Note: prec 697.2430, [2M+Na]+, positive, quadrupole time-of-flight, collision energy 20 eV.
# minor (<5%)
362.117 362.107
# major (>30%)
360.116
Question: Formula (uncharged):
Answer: C16H20FN3O2S
